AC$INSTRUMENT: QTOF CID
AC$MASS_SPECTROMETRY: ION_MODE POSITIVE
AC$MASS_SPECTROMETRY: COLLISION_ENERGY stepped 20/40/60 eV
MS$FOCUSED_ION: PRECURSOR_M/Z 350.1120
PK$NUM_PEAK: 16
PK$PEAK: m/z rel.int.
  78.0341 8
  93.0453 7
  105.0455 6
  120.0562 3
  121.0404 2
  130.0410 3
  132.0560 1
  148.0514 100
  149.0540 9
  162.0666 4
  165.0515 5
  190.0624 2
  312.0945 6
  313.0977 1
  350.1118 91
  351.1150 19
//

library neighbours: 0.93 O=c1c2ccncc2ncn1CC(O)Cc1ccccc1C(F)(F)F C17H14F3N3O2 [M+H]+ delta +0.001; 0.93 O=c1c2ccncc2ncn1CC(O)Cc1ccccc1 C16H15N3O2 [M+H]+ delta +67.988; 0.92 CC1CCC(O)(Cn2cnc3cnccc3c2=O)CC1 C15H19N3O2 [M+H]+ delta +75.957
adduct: [M+H]+
formula: C17H14F3N3O2
fragments: 312.0945 C17H12F2N3O+, 165.0515 C10H7F2+, 162.0666 C8H8N3O+
rdbe: 11
smiles: O=c1c2ccncc2ncn1CC(O)Cc1ccc(C(F)(F)F)cc1
name: 3-{2-hydroxy-3-[4-(trifluoromethyl)phenyl]propyl}-3H,4H-pyrido[3,4-d]pyrimidin-4-one
